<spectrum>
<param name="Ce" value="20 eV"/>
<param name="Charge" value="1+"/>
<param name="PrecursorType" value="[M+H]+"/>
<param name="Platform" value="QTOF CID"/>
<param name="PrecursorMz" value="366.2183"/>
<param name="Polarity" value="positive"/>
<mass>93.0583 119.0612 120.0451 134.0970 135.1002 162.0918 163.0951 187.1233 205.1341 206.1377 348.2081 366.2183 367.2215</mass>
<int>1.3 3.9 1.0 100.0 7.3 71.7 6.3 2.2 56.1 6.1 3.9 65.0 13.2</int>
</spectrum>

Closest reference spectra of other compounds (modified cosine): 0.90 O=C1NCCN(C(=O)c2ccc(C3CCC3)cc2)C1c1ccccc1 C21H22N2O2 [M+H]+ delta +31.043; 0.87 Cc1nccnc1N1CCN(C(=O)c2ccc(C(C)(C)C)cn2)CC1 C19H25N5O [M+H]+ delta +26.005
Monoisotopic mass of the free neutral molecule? 365.2103
Possible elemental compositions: C14H29ClFN7O (+1.1 ppm), C22H27N3O2 (+1.9 ppm), C14H28F5N3O2 (+2.3 ppm), C19H31N3O2S (-7.3 ppm); 35 CHNOPSFCl formulas within 10 ppm
Based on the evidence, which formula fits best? C22H27N3O2
RDB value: 11
Name: N-cyclopentyl-4-[2-(pyridin-2-yl)pentanamido]benzamide
Structure, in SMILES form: CCCC(C(=O)Nc1ccc(C(=O)NC2CCCC2)cc1)c1ccccn1
